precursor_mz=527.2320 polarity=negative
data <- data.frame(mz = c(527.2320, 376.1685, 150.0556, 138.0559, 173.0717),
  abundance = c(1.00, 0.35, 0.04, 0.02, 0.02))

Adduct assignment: [M-H]-
Formula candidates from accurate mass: C23H40F3N2O4PS (-1.1 ppm), C17H37ClF4N8O2S (+1.5 ppm), C27H36N4O5S (-2.6 ppm); 172 CHNOPSFCl formulas within 5 ppm
What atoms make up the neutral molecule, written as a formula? C27H36N4O5S
Annotation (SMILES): CCS(=O)(=O)N1CCC(C(C)n2c(C)c(C(=O)NCc3c(OC)cc(C)[nH]c3=O)c3ccccc32)CC1
MS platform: Orbitrap ID-X
Which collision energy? NCE 20
